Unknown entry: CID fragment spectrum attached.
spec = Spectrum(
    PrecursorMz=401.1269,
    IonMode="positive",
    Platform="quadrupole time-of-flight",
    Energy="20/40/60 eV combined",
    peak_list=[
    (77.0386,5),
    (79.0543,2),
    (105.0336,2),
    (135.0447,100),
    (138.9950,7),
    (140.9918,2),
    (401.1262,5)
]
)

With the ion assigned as [M+H]+, the free molecule has mass 401.1269 - 1.0073 = 400.1196.
Accurate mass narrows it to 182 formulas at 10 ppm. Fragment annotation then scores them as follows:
C16H18F2N4O6 +0.5 ppm, 100%
C14H18ClF5N6 -1.3 ppm, 100%
C21H21ClN2O4 +1.6 ppm, 100%
C20H21N2O5P +2.0 ppm, 100%
Equal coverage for C21H21ClN2O4 and C16H18F2N4O6 in the MS/MS; the formula we report is C21H21ClN2O4 (+1.6 ppm, RDBE 12).
Sub-formulas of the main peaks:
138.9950 C7H4ClO+, loss of C14H18N2O3
135.0447 C8H7O2+, loss of C13H15ClN2O2; methylenedioxybenzyl or methoxybenzoyl
77.0386 C6H5+, loss of C15H17ClN2O4; phenyl
Likely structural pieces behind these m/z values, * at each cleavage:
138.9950 *C(=O)c1ccc(Cl)cc1
135.0447 *Cc1ccc2c(c1)OCO2
77.0386 *c1ccc(*)cc1
The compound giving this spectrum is N-[(1,3-dioxaindan-5-yl)methyl]-1-(4-chlorobenzoyl)piperidine-3-carboxamide, C21H21ClN2O4, SMILES O=C(NCc1ccc2c(c1)OCO2)C1CCCN(C(=O)c2ccc(Cl)cc2)C1.
